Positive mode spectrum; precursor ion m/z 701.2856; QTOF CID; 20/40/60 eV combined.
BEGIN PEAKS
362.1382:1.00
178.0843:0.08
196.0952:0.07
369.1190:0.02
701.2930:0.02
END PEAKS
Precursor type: [2M+Na]+. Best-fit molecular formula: C17H22FNO5. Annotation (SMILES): COc1ccc(CC(=O)N(CCC(=O)O)CC2CCCO2)cc1F.
